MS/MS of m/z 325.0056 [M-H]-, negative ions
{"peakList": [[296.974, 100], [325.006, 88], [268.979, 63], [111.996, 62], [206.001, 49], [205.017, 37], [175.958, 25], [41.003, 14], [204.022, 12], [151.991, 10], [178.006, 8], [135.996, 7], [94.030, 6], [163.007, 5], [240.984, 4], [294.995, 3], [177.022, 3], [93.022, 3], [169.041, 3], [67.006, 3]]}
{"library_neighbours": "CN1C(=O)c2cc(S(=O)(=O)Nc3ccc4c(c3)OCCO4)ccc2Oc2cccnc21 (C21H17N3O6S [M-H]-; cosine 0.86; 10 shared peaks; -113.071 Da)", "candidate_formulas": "C13H11ClN2O4S (+0.2 ppm), C20H7O3P (-1.2 ppm), C16H10ClF3S (-4.6 ppm), C11H16ClO5PS (-4.9 ppm), C15H12Cl2O4 (+4.9 ppm); 62 CHNOPSFCl formulas within 5 ppm", "formula": "C13H11ClN2O4S", "fragments": "296.974 C11H6ClN2O4S-; 268.979 C10H6ClN2O3S-; 175.958 C5H3ClNO2S-; 111.996 C5H3ClN-; 41.003 C2HO-", "groups": "aniline nitrogen; sulfonamide; benzene ring; pyridine; aryl chloride", "smiles": "O=S(=O)(Nc1ccc2c(c1)OCCO2)c1ccc(Cl)nc1", "instrument": "Orbitrap ID-X, MSn scans merged into one pseudo-MS2", "collision_energy": "merged NCE 20/40/45/60"}
